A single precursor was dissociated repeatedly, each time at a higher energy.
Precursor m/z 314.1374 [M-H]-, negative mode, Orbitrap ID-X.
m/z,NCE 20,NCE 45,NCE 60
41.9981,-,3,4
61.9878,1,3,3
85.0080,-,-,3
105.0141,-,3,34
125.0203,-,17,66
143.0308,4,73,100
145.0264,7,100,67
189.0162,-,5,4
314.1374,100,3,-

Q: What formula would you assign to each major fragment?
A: 145.0264 C7H4F3-, 125.0203 C7H3F2-, 105.0141 C7H2F-
Q: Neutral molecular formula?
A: C16H20F3NO2
Q: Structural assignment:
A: CC(C)(NC(=O)c1ccc(C(F)F)c(F)c1)C1CCOCC1
